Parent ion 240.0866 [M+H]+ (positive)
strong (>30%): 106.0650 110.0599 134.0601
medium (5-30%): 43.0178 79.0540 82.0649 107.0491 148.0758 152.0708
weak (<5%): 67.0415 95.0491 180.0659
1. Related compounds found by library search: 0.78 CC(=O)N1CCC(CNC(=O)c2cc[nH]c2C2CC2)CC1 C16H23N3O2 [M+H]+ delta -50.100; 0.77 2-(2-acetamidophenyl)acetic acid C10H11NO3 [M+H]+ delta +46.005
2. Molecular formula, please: C11H13NO5
3. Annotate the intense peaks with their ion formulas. 134.0601 C8H8NO+, 110.0599 C6H8NO+, 106.0650 C7H8N+
4. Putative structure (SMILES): CC(=O)c1[nH]cc(CCC(=O)O)c1CC(=O)O
5. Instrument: Orbitrap ID-X
6. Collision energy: 60% (normalized)
